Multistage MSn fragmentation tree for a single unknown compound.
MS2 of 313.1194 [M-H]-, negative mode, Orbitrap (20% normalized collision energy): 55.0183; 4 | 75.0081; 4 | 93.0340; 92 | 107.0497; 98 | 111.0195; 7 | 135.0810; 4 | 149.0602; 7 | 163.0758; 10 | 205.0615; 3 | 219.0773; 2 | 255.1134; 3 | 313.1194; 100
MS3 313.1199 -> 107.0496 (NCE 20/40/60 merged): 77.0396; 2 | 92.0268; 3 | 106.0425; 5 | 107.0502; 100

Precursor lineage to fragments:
C17H17N2O4- -(C10H10N2O3)-> C7H7O-
Formula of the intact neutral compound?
C17H18N2O4
Suggested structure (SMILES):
c1ccc(OCC(=O)NNC(=O)COc2ccc(C)cc2)cc1
